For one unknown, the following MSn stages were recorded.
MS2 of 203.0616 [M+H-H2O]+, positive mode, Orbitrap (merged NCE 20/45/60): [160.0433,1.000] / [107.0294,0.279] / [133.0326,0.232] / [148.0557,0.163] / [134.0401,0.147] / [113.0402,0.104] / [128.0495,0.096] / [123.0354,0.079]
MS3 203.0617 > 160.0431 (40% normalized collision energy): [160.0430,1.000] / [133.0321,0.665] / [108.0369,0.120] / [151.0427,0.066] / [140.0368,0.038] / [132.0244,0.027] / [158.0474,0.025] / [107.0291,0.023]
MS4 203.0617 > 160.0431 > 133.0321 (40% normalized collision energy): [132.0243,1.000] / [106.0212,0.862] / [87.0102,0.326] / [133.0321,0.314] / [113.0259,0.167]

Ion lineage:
C11H8FN2O+ -(C2H3O)-> C9H5FN2+ -(CHN)-> C8H4FN+
From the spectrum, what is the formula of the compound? C11H9FN2O2. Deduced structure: Cc1cc(C(=O)O)nn1-c1cccc(F)c1.
